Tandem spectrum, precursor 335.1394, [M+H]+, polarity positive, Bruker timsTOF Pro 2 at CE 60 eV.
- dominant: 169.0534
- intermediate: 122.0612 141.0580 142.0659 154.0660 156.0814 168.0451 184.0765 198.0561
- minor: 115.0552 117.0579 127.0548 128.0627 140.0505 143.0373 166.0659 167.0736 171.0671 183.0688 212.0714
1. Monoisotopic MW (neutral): 334.1317
2. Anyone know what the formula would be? C20H18N2O3
3. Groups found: amide, phenol, methoxy, benzene ring, pyridine
4. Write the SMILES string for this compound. COc1ccc(C(=O)Nc2ccc(O)c(C)c2)cc1-c1ccccn1
